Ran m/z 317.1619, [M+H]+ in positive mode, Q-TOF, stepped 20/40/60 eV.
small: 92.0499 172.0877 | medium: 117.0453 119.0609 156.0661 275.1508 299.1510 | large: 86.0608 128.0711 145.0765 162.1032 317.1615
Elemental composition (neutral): C16H20N4O3. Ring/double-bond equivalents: 9. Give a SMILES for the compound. CC(=O)N1CCOCC1C(=O)NCc1cn2c(C)cccc2n1.
